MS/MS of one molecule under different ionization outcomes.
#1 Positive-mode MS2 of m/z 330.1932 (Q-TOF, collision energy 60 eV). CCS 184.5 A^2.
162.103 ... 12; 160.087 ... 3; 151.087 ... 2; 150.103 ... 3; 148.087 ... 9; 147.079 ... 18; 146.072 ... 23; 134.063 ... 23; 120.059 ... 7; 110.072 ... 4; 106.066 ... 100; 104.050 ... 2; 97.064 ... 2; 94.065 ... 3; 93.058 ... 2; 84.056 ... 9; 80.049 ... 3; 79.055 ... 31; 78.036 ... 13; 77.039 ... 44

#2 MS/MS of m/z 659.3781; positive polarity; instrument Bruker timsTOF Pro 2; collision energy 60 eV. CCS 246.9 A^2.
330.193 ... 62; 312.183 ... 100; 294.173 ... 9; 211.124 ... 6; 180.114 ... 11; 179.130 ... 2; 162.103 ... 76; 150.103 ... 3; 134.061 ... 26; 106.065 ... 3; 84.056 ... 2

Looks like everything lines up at 329.1859 from 330.1932 as [M+H]+; 329.1854 from 659.3781 as [2M+H]+ neutral.
Elemental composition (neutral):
C17H23N5O2
Annotate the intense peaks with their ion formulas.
from the [2M+H]+ precursor, 330.193 C17H24N5O2+, 312.183 C17H22N5O+, 180.114 C9H14N3O+, 162.103 C9H12N3+, 134.061 C8H8NO+
Predicted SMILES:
CCc1cncc(C(=O)NCC2CC(c3nncn3C)CC2O)c1
Which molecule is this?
5-ethyl-N-{[(1R,2R,4S)-2-hydroxy-4-(4-methyl-4H-1,2,4-triazol-3-yl)cyclopentyl]methyl}pyridine-3-carboxamide
